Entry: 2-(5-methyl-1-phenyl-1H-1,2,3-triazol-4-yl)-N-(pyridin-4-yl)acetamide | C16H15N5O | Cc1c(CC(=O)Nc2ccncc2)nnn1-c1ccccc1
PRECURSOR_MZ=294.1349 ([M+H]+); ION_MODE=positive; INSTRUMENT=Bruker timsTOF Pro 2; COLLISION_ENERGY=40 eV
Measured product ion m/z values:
77.0398 2 C6H5+
95.0614 16 C5H7N2+
104.0501 3
105.0459 3 C6H5N2+
118.0657 7
121.0401 100 C6H5N2O+
121.0769 3
128.0505 2
143.0735 4
144.0816 20
172.0764 7
238.1346 2
